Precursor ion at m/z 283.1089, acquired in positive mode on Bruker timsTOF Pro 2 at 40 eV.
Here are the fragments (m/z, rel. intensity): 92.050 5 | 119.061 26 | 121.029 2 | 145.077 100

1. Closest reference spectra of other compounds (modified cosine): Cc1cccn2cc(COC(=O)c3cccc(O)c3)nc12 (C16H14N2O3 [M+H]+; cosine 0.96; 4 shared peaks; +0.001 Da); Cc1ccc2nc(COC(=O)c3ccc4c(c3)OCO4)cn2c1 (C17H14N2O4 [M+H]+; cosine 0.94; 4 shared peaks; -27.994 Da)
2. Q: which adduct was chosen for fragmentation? [M+H]+
3. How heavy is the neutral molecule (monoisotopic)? 282.1004
4. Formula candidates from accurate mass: C14H19O4P (-1.7 ppm), C16H14N2O3 (+4.2 ppm), C16H14F4 (-5.5 ppm), C12H20ClFO4 (-6.4 ppm), C10H15N6O2P (+7.8 ppm); 32 CHNOPSFCl formulas within 10 ppm
5. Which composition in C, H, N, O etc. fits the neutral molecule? C16H14N2O3
6. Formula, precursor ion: C16H15N2O3+
7. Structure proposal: Cc1cccn2cc(COC(=O)c3ccc(O)cc3)nc12
